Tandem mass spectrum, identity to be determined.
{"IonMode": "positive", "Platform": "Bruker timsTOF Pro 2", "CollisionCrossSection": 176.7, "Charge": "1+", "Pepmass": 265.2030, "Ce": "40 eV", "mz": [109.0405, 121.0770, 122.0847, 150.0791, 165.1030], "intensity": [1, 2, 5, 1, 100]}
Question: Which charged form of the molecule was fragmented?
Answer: [M+H]+
Question: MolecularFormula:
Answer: C14H24N4O
Question: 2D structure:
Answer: C1(N(C)C(=O)c2cc(C(C)(C)C)nn2C)CCNC1
